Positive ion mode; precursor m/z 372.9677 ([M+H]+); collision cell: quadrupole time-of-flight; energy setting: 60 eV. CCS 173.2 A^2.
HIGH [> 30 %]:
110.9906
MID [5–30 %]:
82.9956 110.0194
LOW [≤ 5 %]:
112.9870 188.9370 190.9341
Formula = C13H13BrN2O2S2
Groups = amide; thiophene; aryl bromide
Smiles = O=C(CNC(=O)c1cccs1)NCCc1ccc(Br)s1
